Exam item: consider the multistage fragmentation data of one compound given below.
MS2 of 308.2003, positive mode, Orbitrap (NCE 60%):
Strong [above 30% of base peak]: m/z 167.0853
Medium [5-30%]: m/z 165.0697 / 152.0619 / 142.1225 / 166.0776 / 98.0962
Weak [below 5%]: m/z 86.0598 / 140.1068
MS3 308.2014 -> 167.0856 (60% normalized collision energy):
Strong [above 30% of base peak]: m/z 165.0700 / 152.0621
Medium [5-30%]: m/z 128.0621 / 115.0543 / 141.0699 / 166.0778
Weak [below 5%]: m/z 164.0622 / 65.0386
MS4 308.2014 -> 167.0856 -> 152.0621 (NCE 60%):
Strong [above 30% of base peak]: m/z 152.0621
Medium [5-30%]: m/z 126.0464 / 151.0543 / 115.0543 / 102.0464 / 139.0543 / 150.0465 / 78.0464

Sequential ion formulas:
C21H26NO+ -(C8H15NO)-> C13H11+ -(CH3)-> C12H8+
Precursor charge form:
[M+H]+
Formula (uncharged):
C21H25NO
2D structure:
CN1C2CCC1CC(OC(c1ccccc1)c1ccccc1)C2
Give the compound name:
benztropine
